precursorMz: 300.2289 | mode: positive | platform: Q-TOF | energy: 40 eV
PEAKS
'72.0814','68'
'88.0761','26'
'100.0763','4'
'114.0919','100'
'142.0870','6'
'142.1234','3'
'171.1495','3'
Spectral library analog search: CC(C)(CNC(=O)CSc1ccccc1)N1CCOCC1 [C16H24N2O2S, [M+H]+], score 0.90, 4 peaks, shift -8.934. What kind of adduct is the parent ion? [M+H]+. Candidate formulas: C15H29N3O3 (+2.4 ppm), C13H26FN7 (-5.8 ppm), C15H29F4N (-6.6 ppm), C8H26FN9O2 (+7.6 ppm); 5 CHNOPSFCl formulas within 10 ppm. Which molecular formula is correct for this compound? C15H29N3O3. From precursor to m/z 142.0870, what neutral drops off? C8H18N2O. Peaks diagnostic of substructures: 100.0763 = methylene-morpholinium, 72.0814 = valine immonium. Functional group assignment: amide; tertiary amine; morpholine. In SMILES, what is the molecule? CC(=O)NC(C(=O)NCC(C)(C)N1CCOCC1)C(C)C.
